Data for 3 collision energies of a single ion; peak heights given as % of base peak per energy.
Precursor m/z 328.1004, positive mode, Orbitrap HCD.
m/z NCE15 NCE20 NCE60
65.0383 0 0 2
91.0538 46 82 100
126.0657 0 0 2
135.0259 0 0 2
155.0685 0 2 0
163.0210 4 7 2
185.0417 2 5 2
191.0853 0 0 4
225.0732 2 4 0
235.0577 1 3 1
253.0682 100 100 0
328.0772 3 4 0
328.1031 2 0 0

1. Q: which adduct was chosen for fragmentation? [M+H]+
2. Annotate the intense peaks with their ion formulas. 91.0538 C7H7+
3. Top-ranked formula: C18H17NO3S
4. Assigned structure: c1cccc(COCC(=O)NCc2cc(-c3ccoc3)cs2)c1
